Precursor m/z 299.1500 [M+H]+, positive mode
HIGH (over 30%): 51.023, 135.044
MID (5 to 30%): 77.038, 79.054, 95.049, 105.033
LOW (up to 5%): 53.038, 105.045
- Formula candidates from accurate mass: C16H26OS2 (+0.7 ppm), C16H18N4O2 (-0.8 ppm), C8H20ClFN8O (-1.8 ppm), C9H15FN10O (+4.3 ppm); 16 CHNOPSFCl formulas within 5 ppm
- Assigned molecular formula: C16H18N4O2
- Note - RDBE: 10
- Class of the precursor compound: Piperazines
- Structure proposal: O1COc2cc(CN3CCN(c4ncccn4)CC3)ccc21
- Library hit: piribedil
- MS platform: Orbitrap ID-X, MSn scans merged into one pseudo-MS2
- Which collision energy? NCE 20/30/40/60 merged
